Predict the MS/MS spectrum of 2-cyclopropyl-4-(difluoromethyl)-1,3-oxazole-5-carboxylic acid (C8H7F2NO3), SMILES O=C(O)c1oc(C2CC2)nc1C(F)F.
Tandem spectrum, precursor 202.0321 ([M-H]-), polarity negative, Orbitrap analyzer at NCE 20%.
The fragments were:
• 70.9935 → 9
• 118.0295 → 2
• 138.0357 → 52
• 158.0420 → 100
• 202.0321 → 5
